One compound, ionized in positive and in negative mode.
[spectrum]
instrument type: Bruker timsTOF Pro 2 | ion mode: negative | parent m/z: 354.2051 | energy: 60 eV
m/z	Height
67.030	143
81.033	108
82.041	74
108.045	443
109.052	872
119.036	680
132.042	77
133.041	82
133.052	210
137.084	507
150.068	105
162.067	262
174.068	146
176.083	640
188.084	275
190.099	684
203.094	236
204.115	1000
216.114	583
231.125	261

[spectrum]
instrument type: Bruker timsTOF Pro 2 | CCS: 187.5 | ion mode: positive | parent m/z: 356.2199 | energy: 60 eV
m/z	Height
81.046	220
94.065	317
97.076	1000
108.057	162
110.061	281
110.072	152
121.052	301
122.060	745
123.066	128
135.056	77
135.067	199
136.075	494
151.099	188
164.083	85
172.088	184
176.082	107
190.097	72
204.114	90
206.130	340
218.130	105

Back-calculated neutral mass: 355.2124 from 354.2051 as [M-H]-; 355.2126 from 356.2199 as [M+H]+.
Formula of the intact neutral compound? C18H25N7O. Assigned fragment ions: from the [M+H]+ precursor, 206.130 C11H16N3O+, 151.099 C7H11N4+, 135.067 C6H7N4+, 121.052 C5H5N4+, 81.046 C4H5N2+. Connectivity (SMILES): C1CCN(c2nc(O)cc(C3CCN(c4nccnc4NCC)C3)n2)C1.
